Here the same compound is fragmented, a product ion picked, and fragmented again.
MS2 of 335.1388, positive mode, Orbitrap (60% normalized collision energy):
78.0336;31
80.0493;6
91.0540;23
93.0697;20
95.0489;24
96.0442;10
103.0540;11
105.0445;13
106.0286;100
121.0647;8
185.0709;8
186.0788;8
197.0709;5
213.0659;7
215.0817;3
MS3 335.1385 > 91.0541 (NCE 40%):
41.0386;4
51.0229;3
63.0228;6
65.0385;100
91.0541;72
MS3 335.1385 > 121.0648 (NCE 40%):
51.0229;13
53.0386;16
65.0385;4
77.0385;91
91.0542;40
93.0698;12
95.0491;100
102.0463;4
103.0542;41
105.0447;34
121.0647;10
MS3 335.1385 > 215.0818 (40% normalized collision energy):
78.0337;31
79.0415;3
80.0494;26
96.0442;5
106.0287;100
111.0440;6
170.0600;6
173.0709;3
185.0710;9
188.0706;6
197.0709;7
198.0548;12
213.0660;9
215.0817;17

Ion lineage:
C20H19N2O3+ -(C13H12N2O3)-> C7H7+
C20H19N2O3+ -(C12H10N2O2)-> C8H9O+
C20H19N2O3+ -(C8H8O)-> C12H11N2O2+
- Which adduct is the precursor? [M+H]+
- Give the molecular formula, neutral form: C20H18N2O3
- Can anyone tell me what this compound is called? N-[3-(2-phenoxyethoxy)phenyl]nicotinamide
- Connectivity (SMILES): O=C(Nc1cccc(OCCOc2ccccc2)c1)c1cccnc1
